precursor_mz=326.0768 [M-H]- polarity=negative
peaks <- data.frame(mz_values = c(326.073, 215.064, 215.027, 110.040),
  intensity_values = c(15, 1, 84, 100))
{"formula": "C17H14FN3OS", "precursor_ion": "C17H13FN3OS-", "rdbe": "12", "smiles": "O=C(NCc1cccnc1-c1cccs1)Nc1ccccc1F", "instrument": "Orbitrap ID-X", "collision_energy": "NCE 15%"}
